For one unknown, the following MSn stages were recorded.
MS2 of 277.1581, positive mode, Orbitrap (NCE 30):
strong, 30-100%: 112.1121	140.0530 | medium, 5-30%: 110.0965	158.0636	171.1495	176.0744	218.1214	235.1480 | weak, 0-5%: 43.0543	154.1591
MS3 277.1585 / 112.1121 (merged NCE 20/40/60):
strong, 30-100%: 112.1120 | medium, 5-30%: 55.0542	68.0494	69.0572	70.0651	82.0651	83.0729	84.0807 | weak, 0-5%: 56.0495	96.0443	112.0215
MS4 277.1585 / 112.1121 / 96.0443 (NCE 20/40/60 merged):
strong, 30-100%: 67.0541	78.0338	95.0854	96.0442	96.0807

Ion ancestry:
C12H25N2O3S+, minus C5H11NO3S gives C7H14N+
adduct	[M+H]+
formula	C12H24N2O3S
smiles	N(C(C)=O)C1CCN(S(=O)(=O)C(C)C)CC1CC
